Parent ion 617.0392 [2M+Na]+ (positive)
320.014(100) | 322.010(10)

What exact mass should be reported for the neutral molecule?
297.0242
Which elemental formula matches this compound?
C11H11N3O3S2
State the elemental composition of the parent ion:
C22H22N6NaO6S4+
MS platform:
Bruker timsTOF Pro 2
Which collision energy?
20 eV
Collision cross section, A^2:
250.9
